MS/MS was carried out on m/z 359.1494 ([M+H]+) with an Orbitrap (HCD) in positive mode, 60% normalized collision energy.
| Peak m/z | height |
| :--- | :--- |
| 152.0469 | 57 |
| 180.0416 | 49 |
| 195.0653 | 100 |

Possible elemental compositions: C20H22O6 (+1.4 ppm), C14H28Cl2N2O4 (-1.4 ppm), C21H18N4O2 (-2.4 ppm), C14H23FN6S2 (+3.2 ppm), C10H23FN6O5S (-3.8 ppm); 38 CHNOPSFCl formulas within 5 ppm. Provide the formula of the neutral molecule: C20H22O6. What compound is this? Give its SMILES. COc1cc(OC)c(C(=O)C=Cc2ccc(OC)c(OC)c2)c(OC)c1. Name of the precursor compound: 3,4,2',4',6'-PENTAMETHOXYCHALCONE.
